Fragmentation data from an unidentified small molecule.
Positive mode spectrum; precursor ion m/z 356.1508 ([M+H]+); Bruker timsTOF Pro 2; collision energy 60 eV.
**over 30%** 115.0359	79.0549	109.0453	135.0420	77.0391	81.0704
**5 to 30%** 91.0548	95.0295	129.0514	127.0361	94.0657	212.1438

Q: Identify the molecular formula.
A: C15H24F3NO3S
Q: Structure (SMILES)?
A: O=S1(=O)CCC(O)(CN2CCC(C(F)(F)F)C3(CCC3)C2)CC1
